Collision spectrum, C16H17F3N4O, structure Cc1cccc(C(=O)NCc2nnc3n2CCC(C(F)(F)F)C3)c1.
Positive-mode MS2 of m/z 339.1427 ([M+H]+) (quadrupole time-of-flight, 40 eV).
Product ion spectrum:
High (> 30 %)	91.0542 [C7H7+] / 119.0494 [C8H7O+]
Mid (5–30 %)	147.0811 / 192.0746 [C7H9F3N3+] / 204.0742 [C8H9F3N3+] / 339.1421 [C16H18F3N4O+]
Collision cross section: 178.8
